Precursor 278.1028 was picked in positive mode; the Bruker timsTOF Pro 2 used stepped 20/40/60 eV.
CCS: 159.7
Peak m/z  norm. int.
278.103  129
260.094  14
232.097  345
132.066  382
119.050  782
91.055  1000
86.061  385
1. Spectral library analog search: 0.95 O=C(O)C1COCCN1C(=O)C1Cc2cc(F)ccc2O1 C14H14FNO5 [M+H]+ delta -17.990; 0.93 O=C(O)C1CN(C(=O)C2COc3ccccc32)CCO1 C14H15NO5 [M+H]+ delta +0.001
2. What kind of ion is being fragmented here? [M+H]+
3. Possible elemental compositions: C10H11F4N5 (+1.7 ppm), C14H15NO5 (+1.8 ppm), C9H16ClN5O3 (+4.9 ppm); 21 CHNOPSFCl formulas within 10 ppm
4. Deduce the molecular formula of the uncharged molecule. C14H15NO5
5. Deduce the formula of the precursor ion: C14H16NO5+
6. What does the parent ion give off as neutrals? CH2O2 (formic acid (or H2O + CO)) to 232.097
7. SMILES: c1cccc2c1CC(C(=O)N1CCOCC1C(=O)O)O2
